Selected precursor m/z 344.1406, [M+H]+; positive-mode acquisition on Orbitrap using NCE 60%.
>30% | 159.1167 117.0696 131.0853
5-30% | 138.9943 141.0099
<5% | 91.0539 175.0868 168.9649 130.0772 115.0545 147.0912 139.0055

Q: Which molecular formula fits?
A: C20H22ClNO2
Q: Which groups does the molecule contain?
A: amide; benzene ring; aryl chloride
Q: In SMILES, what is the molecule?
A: CC(NC(=O)COc1ccc(Cl)cc1)c1ccc2c(c1)CCCC2
